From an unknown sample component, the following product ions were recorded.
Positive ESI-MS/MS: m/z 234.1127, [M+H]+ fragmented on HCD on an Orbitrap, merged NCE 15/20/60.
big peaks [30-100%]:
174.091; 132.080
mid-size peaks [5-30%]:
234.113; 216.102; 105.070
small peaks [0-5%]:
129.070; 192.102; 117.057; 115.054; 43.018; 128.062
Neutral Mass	233.1052
Precursor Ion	C13H16NO3+
Fragments	216.102 C13H14NO2+; 192.102 C11H14NO2+; 174.091 C11H12NO+; 132.080 C9H10N+; 129.070 C10H9+; 117.057 C8H7N+; 105.070 C8H9+
Neutral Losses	H2O (water) to 216.102; C2H2O (ketene) to 192.102; C2H4O2 (acetic acid) to 174.091
Formula	C13H15NO3
Rdbe	7
Class	Organoheterocyclic compounds / Tetrahydroisoquinolines
Groups	carboxylic acid; amide; benzene ring
Smiles	CC(=O)N1CCc2ccccc2C1CC(=O)O
